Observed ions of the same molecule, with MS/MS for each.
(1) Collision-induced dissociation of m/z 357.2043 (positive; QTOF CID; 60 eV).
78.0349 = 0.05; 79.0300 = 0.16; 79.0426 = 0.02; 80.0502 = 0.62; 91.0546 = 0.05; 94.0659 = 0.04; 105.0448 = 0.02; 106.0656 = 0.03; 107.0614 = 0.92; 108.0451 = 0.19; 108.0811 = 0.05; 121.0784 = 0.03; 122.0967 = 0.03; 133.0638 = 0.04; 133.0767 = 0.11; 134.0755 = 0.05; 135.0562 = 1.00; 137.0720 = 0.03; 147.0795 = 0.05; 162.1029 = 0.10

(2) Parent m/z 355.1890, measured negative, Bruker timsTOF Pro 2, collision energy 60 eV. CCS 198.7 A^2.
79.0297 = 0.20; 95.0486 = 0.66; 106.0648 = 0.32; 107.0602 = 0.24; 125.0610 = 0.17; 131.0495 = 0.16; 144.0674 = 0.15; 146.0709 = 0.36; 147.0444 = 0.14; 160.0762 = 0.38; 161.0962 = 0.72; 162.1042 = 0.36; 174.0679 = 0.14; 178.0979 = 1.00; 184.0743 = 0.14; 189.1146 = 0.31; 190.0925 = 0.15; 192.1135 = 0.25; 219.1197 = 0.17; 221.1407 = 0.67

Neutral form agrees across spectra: 356.1970 from 357.2043 as [M+H]+, 356.1963 from 355.1890 as [M-H]-.
Formula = C18H24N6O2
Fragments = from the [M-H]- precursor, 174.0679 C9H8N3O-, 162.1042 C9H12N3-, 79.0297 C4H3N2-
Smiles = CCc1ncncc1C(=O)N1CC(c2nc(COC)n[nH]2)C(C2CC2)C1
Name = 5-[(3R,4R)-3-cyclopropyl-4-[3-(methoxymethyl)-1H-1,2,4-triazol-5-yl]pyrrolidine-1-carbonyl]-4-ethylpyrimidine
